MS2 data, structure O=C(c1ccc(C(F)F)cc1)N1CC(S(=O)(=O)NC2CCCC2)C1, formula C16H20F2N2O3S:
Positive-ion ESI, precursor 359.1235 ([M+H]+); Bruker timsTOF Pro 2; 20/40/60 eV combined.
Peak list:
359.124 | 32 <C16H21F2N2O3S+>; 291.062 | 11 <C11H13F2N2O3S+>; 155.032 | 100; 127.036 | 56 <C7H5F2+>; 124.113 | 13
